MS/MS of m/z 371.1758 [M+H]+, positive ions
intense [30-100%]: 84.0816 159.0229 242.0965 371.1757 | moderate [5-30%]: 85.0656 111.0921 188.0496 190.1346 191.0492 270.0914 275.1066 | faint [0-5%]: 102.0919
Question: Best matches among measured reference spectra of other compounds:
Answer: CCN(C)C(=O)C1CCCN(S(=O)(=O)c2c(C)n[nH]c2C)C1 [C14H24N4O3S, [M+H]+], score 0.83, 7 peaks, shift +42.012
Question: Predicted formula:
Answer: C16H26N4O4S
Question: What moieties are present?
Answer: amide, sulfonamide, piperidine, pyrazole
Question: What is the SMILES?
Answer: Cc1n[nH]c(C)c1S(=O)(=O)N1CCCC(C(=O)NC2CCOCC2)C1
Question: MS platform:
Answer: Bruker timsTOF Pro 2
Question: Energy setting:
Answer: stepped 20/40/60 eV
Question: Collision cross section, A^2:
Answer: 187.0
